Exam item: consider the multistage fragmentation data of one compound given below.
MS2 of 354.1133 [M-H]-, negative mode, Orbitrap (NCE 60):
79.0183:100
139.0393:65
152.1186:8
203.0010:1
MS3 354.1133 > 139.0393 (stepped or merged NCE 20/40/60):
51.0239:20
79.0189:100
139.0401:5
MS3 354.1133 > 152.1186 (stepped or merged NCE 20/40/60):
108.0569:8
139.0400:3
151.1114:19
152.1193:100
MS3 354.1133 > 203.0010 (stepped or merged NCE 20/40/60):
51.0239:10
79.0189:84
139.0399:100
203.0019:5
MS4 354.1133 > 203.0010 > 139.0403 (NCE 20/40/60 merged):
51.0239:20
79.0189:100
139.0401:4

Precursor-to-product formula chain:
C15H20N3O5S- -(C8H13N3O2S)-> C7H7O3-
C15H20N3O5S- -(C7H6O5S)-> C8H14N3-
C15H20N3O5S- -(C8H13N3)-> C7H7O5S- -(O2S)-> C7H7O3-
formula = C15H21N3O5S
smiles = CCCC(C)c1cc(NS(=O)(=O)c2cc(C(=O)OC)oc2C)n[nH]1
